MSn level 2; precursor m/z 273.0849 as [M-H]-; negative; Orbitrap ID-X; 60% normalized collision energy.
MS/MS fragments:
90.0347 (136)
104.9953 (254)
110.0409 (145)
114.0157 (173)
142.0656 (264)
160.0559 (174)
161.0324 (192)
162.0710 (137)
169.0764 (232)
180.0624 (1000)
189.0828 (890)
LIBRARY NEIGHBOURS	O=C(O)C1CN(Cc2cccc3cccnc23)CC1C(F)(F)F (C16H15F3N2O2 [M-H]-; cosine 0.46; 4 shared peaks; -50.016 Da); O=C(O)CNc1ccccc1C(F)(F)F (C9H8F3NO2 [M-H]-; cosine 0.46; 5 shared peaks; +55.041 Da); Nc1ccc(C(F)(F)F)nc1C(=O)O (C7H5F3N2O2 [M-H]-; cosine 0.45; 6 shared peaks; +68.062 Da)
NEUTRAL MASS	274.0929
FORMULA	C12H13F3N2O2
PRECURSOR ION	C12H12F3N2O2-
FRAGMENTS	189.0828 C11H10FN2-, 180.0624 C10H8F2N-, 169.0764 C11H9N2-, 161.0324 C6H4F3N2-, 142.0656 C10H8N-
SMILES	O=C(O)C1CCN(c2ccc(C(F)(F)F)cn2)CC1
